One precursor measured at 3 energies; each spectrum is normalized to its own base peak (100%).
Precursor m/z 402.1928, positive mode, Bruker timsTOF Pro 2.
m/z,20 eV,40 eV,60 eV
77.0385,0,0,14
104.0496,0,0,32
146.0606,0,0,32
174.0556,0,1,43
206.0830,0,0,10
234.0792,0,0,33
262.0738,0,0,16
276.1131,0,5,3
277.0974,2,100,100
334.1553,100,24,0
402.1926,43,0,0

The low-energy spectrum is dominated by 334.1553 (C20H20N3O2+), the high-energy spectrum by 277.0974 (C17H13N2O2+).
- Identify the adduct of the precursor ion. [M+H]+
- Which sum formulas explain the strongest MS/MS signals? 334.1553 C20H20N3O2+, 277.0974 C17H13N2O2+, 206.0830 C14H10N2+, 77.0385 C6H5+
- Formula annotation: C23H23N5O2
- Predicted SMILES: COc1ccc(-c2nn(-c3ccccc3)cc2C(=O)NCCCn2ccnc2)cc1
